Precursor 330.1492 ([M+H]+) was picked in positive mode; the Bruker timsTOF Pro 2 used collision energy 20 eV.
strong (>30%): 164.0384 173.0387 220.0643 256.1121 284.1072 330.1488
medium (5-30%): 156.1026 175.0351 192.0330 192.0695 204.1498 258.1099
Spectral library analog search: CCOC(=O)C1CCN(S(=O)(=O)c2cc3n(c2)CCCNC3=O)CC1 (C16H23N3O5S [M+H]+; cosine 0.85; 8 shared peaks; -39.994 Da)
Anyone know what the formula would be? C14H23N3O4S
What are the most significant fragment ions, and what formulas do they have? 284.1072 C12H18N3O3S+, 256.1121 C11H18N3O2S+, 220.0643 C8H14NO4S+
Losses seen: C2H6O (ethanol) to 284.1072
Connectivity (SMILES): CCOC(=O)C1CCCN(S(=O)(=O)c2c(C)nn(C)c2C)C1
